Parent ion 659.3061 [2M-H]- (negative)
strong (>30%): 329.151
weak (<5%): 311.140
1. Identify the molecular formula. C18H22N2O4
2. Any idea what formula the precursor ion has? C36H43N4O8-
3. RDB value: 9
4. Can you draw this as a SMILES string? CCNC(=O)c1ccc(C)c(NC(=O)C2CC=CCC2C(=O)O)c1
5. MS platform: Bruker timsTOF Pro 2
6. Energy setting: 20 eV
7. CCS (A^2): 248.0
